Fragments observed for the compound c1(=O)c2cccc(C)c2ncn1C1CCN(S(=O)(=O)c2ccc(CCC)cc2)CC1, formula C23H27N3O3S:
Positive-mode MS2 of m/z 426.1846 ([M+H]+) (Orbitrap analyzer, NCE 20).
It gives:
{"Mz": [161.0710, 183.0477, 212.0743, 264.1056, 266.1213, 343.1111, 426.1848],
 "relInt": [44, 4, 25, 10, 46, 4, 100],
 "label": ["C9H9N2O+", "C9H11O2S+", "C10H14NO2S+", "C14H18NO2S+", "C14H20NO2S+", "", "C23H28N3O3S+"]}
